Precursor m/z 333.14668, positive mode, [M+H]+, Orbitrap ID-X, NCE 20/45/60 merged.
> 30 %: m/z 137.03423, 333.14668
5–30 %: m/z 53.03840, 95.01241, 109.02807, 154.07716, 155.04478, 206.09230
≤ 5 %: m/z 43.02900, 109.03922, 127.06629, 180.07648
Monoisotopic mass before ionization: 332.1397. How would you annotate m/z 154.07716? C7H9FN3+. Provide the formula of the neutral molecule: C15H17FN6O2. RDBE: 10. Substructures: amide; piperazine; pyrimidine; aryl fluoride. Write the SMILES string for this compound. Cc1ncnc(N2CCN(C(=O)c3ccc(=O)n(C)n3)CC2)c1F.
